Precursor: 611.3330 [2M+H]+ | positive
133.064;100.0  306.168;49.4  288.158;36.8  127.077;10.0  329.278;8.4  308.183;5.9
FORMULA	C17H23NO4
FRAGMENTS	306.168 C17H24NO4+, 288.158 C17H22NO3+, 133.064 C9H9O+, 127.077 C7H11O2+
SMILES	Cc1ccc(C)c(C(=O)NCC(C(=O)O)C2CCOCC2)c1
NAME	3-[(2,5-dimethylphenyl)formamido]-2-(oxan-4-yl)propanoic acid
INSTRUMENT	Bruker timsTOF Pro 2
COLLISION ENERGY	40 eV
CCS	245.1
